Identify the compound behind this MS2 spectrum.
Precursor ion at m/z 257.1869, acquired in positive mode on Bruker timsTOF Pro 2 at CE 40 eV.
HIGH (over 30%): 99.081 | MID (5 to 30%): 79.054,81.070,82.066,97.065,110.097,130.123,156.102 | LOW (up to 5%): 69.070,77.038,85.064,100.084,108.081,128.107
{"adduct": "[M+H]+", "neutral_mass": "256.1787", "precursor_ion": "C13H25N2O3+", "fragments": "99.081 C6H11O+; 82.066 C5H8N+; 81.070 C6H9+", "formula": "C13H24N2O3", "rdbe": "3", "groups": "urea", "smiles": "C1COCCC1NC(=O)N(C)CC1CCOCC1"}
